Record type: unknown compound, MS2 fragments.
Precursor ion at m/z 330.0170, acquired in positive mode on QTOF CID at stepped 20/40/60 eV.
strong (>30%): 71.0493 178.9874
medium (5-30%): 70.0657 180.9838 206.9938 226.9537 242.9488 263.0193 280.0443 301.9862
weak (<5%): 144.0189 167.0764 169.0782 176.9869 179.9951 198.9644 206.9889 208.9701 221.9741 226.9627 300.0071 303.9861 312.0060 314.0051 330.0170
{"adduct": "[M+H]+", "formula": "C11H11ClF3NO3S", "smiles": "O=S(=O)(NC1CCOC1)c1ccc(Cl)c(C(F)(F)F)c1"}
